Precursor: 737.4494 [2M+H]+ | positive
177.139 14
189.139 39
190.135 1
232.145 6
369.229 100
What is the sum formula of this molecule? C21H28N4O2. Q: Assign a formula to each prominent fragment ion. 369.229 C21H29N4O2+; 189.139 C12H17N2+; 177.139 C11H17N2+. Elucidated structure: CC1CCN(c2ccc(CNC(=O)NC(CO)c3ccccc3)cn2)CC1. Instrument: Bruker timsTOF Pro 2. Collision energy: 20/40/60 eV combined. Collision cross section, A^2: 270.5.
